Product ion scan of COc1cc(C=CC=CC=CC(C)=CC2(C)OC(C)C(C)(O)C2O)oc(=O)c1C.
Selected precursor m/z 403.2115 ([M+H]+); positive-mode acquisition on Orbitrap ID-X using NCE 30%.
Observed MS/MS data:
(139.039, 999)[C7H7O3+]  (89.059, 291)[C4H9O2+]  (143.086, 281)[C11H11+]  (297.149, 229)[C19H21O3+]  (285.149, 222)[C18H21O3+]  (167.070, 188)[C9H11O3+]  (193.086, 179)[C11H13O3+]  (71.049, 122)[C4H7O+]  (191.071, 121)[C11H11O3+]  (83.049, 117)[C5H7O+]  (131.085, 117)[C10H11+]  (179.070, 108)[C10H11O3+]
